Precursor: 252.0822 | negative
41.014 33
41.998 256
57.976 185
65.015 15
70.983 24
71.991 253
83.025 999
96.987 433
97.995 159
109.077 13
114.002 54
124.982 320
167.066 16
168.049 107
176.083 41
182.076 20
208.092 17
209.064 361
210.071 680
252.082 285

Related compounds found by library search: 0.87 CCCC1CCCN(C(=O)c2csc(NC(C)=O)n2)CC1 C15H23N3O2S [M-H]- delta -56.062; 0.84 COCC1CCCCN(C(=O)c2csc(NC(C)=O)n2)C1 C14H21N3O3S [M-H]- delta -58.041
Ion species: [M-H]-
Best-fit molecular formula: C11H15N3O2S
Precursor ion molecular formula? C11H14N3O2S-
Key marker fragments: 41.998 = cyanate
Detected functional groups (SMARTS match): amide, piperidine, thiazole
2D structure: CC(=O)Nc1nc(C(=O)N2CCCCC2)cs1
Instrument: Orbitrap ID-X
Energy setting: 45% (normalized)
